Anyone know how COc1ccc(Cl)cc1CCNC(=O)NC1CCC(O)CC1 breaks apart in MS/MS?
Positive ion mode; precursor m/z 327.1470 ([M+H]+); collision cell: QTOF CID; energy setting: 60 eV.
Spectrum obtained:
77.039  42 "C6H5+"
79.054  12 "C6H7+"
81.070  9 "C6H9+"
91.055  20 "C7H7+"
102.046  7 "C8H6+"
103.055  100 "C8H7+"
119.050  17 "C8H7O+"
133.065  9 "C9H9O+"
134.073  29
154.018  56 "C8H7ClO+"
169.042  17 "C9H10ClO+"
